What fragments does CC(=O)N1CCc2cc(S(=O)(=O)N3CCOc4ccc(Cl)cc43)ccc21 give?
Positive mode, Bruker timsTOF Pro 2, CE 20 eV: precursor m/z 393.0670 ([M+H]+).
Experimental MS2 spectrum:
134.0606 29
140.0269 43
160.0766 80
161.0842 246
168.0219 835
176.0717 41
208.0437 34
224.0386 437
226.0541 98
393.0681 999
Ion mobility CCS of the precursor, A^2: 193.1
